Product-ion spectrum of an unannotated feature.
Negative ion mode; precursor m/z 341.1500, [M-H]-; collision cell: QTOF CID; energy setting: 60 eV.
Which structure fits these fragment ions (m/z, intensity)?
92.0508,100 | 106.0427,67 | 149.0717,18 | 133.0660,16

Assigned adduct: [M-H]-. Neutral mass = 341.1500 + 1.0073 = 342.1573 Da.
With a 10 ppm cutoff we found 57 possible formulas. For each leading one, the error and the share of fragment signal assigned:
C19H22N2O4 -2.0 ppm, 100%
C12H19F5N6 -5.4 ppm, 100%
C20H18N6 -5.9 ppm, 100%
Equal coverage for C19H22N2O4 and C20H18N6 in the MS/MS; the formula we report is C19H22N2O4 (-2.0 ppm, RDBE 10).
Fragment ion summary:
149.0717 C8H9N2O-, loss of C11H12O3
133.0660 C9H9O-, loss of C10H12N2O3
106.0427 C7H6O-, loss of C12H15N2O3
92.0508 C6H6N-, loss of C13H15NO4
Structural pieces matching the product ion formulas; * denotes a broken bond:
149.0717 *c1ccc(C(=O)N(*)C)nc1C
106.0427 *c1ccccc1OC
92.0508 *c1ccc(*)c(C)n1
Here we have 6-{[1-(2-methoxyphenyl)propan-2-yl](methyl)carbamoyl}-2-methylpyridine-3-carboxylic acid, C19H22N2O4, whose SMILES is COc1ccccc1CC(C)N(C)C(=O)c1ccc(C(=O)O)c(C)n1.
